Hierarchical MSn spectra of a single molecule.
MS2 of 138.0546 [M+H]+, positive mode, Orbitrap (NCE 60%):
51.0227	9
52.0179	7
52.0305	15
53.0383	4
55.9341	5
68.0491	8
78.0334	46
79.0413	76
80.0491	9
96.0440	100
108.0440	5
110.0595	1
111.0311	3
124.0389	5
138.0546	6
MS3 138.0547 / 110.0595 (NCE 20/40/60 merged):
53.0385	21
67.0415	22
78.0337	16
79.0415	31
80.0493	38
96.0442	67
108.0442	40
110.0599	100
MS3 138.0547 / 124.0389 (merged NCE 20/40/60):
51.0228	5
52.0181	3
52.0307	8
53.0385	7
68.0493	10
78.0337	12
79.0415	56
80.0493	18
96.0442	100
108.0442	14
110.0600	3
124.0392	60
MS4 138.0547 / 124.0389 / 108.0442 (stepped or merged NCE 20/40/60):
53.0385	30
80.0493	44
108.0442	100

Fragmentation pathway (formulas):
C7H8NO2+, minus CO gives C6H8NO+
C7H8NO2+, minus CH2 gives C6H6NO2+, minus O gives C6H6NO+
{"formula": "C7H7NO2", "np_class": "Alkaloids > Nicotinic acid alkaloids", "smiles": "COC(=O)c1cccnc1", "name": "Methyl nicotinate", "reported_from": "Annona muricata"}
